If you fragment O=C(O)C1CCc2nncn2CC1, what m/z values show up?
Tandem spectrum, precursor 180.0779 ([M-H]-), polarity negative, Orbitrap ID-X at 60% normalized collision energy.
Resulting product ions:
41.0141,13
55.0297,7
81.0327,79 [C3H3N3-]
82.0405,100 [C3H4N3-]
94.0405,5 [C4H4N3-]
